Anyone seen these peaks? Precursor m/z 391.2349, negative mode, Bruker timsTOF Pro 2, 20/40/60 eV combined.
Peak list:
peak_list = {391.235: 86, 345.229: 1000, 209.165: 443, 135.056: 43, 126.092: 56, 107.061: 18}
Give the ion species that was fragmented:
[M+HCOO]-
Possible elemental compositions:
C19H30N4O2 (-0.5 ppm), C9H28F2N10O2 (+0.6 ppm), C14H30F4N4O (+3.2 ppm); 14 CHNOPSFCl formulas within 10 ppm
Molecular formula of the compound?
C19H30N4O2
Major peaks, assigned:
345.229 C19H29N4O2-, 209.165 C12H21N2O-, 135.056 C7H7N2O-, 126.092 C7H12NO-
Resolved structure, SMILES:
Cc1n[nH]c(C)c1CC(=O)N1CCC(NC(=O)C2CCCCC2)CC1
Title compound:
N-{1-[2-(3,5-dimethyl-1H-pyrazol-4-yl)acetyl]piperidin-4-yl}cyclohexanecarboxamide
